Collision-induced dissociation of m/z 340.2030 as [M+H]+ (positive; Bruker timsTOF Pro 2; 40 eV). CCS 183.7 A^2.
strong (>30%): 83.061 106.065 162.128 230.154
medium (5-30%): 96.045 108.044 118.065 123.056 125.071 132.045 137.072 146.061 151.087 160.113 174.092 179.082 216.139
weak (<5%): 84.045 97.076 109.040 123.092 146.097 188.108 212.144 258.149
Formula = C20H25N3O2
Smiles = O=C(CCCc1nc(C2CC2)no1)N1CCCCCc2ccccc21
